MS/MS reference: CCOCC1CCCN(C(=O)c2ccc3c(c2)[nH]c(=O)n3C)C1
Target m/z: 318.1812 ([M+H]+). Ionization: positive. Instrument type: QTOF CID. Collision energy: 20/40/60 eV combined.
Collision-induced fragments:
strong (>30%): 175.0513 [C9H7N2O2+]
medium (5-30%): 119.0613 [C7H7N2+] 147.0563 [C8H7N2O+] 318.1822 [C17H24N3O3+]
weak (<5%): 92.0501 [C6H6N+]
CCS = 177.6
